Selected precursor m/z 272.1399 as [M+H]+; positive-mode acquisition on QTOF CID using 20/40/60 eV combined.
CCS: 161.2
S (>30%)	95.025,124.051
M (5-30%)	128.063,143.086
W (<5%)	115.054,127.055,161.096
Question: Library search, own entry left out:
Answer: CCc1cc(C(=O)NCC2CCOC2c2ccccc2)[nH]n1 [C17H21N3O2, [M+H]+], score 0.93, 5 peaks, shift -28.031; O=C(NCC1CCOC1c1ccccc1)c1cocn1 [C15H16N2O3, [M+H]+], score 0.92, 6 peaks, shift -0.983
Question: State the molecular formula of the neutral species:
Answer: C15H17N3O2
Question: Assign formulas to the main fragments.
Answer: 143.086 C11H11+; 128.063 C10H8+; 124.051 C5H6N3O+; 95.025 C4H3N2O+
Question: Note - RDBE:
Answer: 9
Question: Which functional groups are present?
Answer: amide; benzene ring; pyrazole
Question: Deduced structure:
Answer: O=C(NCC1CCOC1c1ccccc1)c1cc[nH]n1
